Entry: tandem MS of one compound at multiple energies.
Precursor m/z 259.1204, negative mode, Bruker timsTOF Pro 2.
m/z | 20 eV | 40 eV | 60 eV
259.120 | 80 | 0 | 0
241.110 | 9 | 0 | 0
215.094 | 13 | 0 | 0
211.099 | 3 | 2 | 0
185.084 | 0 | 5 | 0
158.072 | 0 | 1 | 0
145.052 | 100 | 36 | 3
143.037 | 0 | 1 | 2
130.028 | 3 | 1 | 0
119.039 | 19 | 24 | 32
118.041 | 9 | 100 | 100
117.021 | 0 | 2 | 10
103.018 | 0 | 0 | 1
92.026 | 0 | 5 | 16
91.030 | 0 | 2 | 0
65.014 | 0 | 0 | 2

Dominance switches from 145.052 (C7H5N4-) to 118.041 (C6H4N3-) across the collision energy range.
{"adduct": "[M-H]-", "fragments": "215.094 C11H11N4O-, 145.052 C7H5N4-, 118.041 C6H4N3-, 92.026 C4H2N3-", "formula": "C13H16N4O2", "smiles": "N#Cc1cnc(NC2CC(O)C23CCOCC3)cn1"}
